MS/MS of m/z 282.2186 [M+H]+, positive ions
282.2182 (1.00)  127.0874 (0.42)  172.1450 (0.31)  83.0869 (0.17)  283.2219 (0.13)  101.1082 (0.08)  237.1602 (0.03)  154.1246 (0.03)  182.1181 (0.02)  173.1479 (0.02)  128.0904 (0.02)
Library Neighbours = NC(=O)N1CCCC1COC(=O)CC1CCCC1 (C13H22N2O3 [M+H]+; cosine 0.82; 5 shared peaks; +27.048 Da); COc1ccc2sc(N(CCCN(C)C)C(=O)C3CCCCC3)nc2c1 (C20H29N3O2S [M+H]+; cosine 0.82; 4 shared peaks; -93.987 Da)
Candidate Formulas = C8H27N9S (+1.1 ppm), C15H27N3O2 (+3.5 ppm), C10H28ClN7 (+6.6 ppm), C8H24FN9O (+9.0 ppm); 6 CHNOPSFCl formulas within 10 ppm
Formula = C15H27N3O2
Fragments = 237.1602 C13H21N2O2+, 172.1450 C8H18N3O+, 127.0874 C6H11N2O+, 101.1082 C5H13N2+, 83.0869 C6H11+
Rdbe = 4
Smiles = N1(C(=O)C2CCC(C)C2)CN(CCN(C)C)C(=O)C1C
Instrument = Bruker timsTOF Pro 2
Collision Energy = stepped 20/40/60 eV
Ccs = 176.7
